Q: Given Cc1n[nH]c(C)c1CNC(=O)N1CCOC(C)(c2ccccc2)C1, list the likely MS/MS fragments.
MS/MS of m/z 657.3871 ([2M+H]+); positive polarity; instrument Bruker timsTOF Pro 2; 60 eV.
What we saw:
INTENSE (> 30 %):
97.0763, 109.0760
MODERATE (5–30 %):
152.0812, 178.1246, 204.1010, 221.1282, 329.1960
